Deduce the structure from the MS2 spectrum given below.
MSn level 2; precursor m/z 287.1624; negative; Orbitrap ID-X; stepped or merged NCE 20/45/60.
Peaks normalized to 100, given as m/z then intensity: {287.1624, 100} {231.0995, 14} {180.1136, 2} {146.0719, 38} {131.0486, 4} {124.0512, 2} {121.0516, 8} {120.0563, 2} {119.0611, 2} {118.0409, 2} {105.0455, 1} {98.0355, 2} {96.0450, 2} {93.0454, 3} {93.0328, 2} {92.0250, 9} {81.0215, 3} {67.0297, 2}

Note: [M-H]- assumed; M = 287.1624 + 1.0073 = 288.1697 Da.
At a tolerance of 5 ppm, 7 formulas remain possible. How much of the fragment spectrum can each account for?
C14H20N6O -0.6 ppm, 100%
C14H28N2S2 +1.0 ppm, 19%
C16H23F3O -1.5 ppm, 14%
C11H21FN6O2 -4.6 ppm, 44%
Chosen: C14H20N6O. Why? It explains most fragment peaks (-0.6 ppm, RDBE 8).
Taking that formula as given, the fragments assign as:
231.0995 C10H11N6O-, loss of C4H8
121.0516 C5H5N4-, loss of C9H14N2O
The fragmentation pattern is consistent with CN(C(=O)c1n[nH]nc1-c1ccnn1C)C1CC(C)(C)C1, formula C14H20N6O.
